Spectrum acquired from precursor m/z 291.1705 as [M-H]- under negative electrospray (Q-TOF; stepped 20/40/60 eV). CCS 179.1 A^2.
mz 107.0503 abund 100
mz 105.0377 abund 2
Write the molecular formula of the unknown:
C16H24N2O3
Fragment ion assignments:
107.0503 C7H7O-
What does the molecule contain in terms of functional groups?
amide, benzene ring
Assigned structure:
Cc1ccc(OCCCC(=O)NCC(C)(C)C(N)=O)cc1
